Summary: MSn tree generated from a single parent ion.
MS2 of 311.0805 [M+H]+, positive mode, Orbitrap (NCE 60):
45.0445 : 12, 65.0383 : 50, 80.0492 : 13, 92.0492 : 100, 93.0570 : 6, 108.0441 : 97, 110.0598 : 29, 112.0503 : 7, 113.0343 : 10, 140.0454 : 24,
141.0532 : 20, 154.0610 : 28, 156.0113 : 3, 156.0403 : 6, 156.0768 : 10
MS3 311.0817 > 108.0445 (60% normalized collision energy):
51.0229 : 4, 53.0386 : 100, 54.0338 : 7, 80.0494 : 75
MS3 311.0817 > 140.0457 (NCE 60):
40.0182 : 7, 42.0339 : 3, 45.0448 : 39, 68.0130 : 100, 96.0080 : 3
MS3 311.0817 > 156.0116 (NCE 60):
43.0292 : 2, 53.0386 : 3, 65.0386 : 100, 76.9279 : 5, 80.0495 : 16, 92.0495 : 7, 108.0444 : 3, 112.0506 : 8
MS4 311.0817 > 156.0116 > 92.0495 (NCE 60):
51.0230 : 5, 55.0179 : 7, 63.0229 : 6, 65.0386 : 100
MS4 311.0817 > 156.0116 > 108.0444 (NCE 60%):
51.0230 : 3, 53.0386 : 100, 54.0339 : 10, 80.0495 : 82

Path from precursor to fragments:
C12H15N4O4S+ -(C7H9NO2S)-> C5H6N3O2+
C12H15N4O4S+ -(C6H9N3O2)-> C6H6NO2S+ -(O2S)-> C6H6N+
C12H15N4O4S+ -(C6H9N3O2)-> C6H6NO2S+ -(OS)-> C6H6NO+
1. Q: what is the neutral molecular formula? C12H14N4O4S
2. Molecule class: Benzenoids > Benzene and substituted derivatives > Benzenesulfonamides
3. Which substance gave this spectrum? Sulfadoxine
4. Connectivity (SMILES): COc1ncnc(NS(=O)(=O)c2ccc(N)cc2)c1OC
